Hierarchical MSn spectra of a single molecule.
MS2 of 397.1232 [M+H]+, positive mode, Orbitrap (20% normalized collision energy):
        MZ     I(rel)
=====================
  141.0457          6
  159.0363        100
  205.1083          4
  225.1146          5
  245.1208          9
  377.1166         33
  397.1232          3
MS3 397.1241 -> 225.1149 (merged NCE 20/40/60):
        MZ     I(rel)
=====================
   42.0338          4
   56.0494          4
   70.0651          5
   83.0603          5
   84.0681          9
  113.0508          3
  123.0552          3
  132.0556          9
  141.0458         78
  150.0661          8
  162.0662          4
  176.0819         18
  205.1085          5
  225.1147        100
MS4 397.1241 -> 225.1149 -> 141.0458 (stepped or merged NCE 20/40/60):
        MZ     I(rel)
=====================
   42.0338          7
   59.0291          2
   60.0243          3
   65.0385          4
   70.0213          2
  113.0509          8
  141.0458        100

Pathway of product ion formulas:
C18H20ClF2N4O2+ -(C8H6ClFO)-> C10H14FN4O+ -(C4H8N2)-> C6H6FN2O+
{"formula": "C18H19ClF2N4O2", "smiles": "Cn1cc(C(=O)N2CCN(C(=O)Cc3ccc(Cl)cc3)CC2)c(C(F)F)n1"}
